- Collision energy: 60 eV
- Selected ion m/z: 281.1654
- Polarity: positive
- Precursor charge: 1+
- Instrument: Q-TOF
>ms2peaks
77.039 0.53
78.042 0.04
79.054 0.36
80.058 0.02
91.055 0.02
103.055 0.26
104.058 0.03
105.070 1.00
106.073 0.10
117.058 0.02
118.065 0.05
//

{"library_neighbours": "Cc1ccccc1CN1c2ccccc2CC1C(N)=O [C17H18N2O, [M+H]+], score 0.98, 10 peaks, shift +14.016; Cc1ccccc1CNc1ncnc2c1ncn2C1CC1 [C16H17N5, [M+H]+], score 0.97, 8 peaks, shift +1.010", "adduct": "[M+H-CH3OH]+", "formula": "C19H24N2O2", "precursor_ion": "C18H21N2O+", "fragments": "118.065 C8H8N+; 105.070 C8H9+; 103.055 C8H7+; 79.054 C6H7+; 77.039 C6H5+", "groups": "methoxy; urea; benzene ring", "smiles": "COCc1ccccc1CNC(=O)N(C)Cc1ccccc1C"}
